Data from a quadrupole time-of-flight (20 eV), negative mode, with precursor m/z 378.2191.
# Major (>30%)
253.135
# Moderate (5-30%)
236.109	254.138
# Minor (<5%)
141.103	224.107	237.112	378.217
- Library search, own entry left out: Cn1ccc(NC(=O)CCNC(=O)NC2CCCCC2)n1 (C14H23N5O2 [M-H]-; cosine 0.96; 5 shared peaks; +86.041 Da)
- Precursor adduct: [M-H]-
- Formula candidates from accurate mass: C14H31FN7O2P (+0.8 ppm), C23H29N3O2 (+1.1 ppm), C18H30ClN7 (+3.3 ppm), C17H31F2N3O4 (-5.0 ppm), C19H25N9 (+8.1 ppm); 35 CHNOPSFCl formulas within 10 ppm
- From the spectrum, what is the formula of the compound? C23H29N3O2
- Best-matching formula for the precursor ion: C23H28N3O2-
- Assign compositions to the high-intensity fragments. 253.135 C16H17N2O-; 236.109 C16H14NO-
- Structure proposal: O=C(CCNC(=O)NC1CCCCC1)NC(c1ccccc1)c1ccccc1
